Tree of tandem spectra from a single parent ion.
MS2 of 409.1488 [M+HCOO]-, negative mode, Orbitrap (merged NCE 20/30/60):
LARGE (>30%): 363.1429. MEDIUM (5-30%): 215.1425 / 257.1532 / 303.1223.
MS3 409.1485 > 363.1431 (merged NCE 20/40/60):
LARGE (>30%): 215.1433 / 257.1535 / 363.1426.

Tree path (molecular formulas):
C20H25O9- -(CH2O2)-> C19H23O7-
Question: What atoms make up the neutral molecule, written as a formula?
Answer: C19H24O7
Question: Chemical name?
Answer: Gibberellin A79
Question: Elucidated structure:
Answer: C=C1CC23CC1CCC2C12OC(=O)C(C)(C(O)C(O)C1O)C2C3C(=O)O
